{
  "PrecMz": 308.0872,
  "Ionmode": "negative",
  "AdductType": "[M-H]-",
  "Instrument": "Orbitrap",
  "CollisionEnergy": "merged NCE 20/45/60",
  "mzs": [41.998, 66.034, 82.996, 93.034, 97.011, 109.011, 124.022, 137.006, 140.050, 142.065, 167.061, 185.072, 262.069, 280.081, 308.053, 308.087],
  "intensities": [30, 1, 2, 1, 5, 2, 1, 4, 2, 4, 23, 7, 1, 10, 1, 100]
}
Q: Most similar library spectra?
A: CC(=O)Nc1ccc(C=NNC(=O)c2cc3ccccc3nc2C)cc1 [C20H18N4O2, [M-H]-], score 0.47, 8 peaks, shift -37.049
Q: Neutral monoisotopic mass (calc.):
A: 309.0936
Q: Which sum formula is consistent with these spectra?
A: C17H15N3OS
Q: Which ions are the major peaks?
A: 185.072 C11H9N2O-; 167.061 C11H7N2-; 142.065 C10H8N-; 97.011 C5H5S-; 41.998 CNO-
Q: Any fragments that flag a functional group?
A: 41.998 = cyanate
Q: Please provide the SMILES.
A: Cc1ccsc1C=NNC(=O)c1ccc(-n2cccc2)cc1
